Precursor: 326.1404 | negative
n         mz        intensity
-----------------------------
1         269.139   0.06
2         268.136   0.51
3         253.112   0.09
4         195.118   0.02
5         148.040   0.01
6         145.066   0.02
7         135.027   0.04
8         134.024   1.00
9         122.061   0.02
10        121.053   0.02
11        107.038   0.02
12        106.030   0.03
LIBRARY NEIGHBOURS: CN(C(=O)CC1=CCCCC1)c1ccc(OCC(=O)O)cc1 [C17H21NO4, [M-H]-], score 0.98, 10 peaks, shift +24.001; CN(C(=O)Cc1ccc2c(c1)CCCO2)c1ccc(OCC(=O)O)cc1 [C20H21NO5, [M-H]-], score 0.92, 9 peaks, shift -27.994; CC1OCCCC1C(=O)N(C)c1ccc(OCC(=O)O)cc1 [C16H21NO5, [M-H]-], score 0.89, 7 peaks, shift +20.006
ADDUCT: [M-H]-
NEUTRAL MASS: 327.1471
FORMULA: C19H21NO4
SMILES: Cc1cc(C)cc(CC(=O)N(C)c2ccc(OCC(=O)O)cc2)c1
INSTRUMENT: Bruker timsTOF Pro 2
COLLISION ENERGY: 40 eV
CCS: 180.7
